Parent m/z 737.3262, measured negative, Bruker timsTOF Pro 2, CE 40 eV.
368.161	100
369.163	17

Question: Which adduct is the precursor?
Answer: [2M-H]-
Question: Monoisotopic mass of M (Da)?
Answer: 369.1664
Question: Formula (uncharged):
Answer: C18H22F3N3O2
